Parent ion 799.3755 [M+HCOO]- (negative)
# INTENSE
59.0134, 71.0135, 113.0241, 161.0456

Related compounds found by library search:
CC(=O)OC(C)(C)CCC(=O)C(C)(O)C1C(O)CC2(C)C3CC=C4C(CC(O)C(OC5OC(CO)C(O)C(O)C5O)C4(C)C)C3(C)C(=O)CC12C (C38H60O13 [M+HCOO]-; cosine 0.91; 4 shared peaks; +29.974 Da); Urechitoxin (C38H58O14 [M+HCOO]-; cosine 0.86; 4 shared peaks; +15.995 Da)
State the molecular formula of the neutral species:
C38H58O15
Assigned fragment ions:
161.0456 C6H9O5-; 113.0241 C5H5O3-; 71.0135 C3H3O2-; 59.0134 C2H3O2-
Lost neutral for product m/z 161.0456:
C33H50O12
Are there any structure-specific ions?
113.0241 = hexuronic-acid or hexose ring fragment, 59.0134 = acetate or sugar cross-ring ion
Structure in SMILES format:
C1(O)C(OC2CC3CCC4C(CCC5(C)C(C6=CC(=O)OC6)CCC45O)C3(C)C(OC(C)=O)C2)OC(CO)C(OC2OC(C)C(O)C(OC)C2O)C1O
Instrument:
Orbitrap ID-X
CE:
NCE 30%
